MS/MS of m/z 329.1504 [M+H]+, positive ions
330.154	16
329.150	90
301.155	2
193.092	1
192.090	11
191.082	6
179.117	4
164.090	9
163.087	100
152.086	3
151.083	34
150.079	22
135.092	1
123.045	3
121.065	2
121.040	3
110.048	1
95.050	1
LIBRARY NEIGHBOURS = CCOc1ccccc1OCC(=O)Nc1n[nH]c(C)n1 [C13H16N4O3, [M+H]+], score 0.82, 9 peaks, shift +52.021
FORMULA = C18H20N2O4
RDBE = 10
SMILES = CCOc1ccccc1OCC(=O)N1CC(C)Oc2ncccc21
INSTRUMENT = Bruker timsTOF Pro 2
COLLISION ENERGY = 20 eV
CCS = 175.1
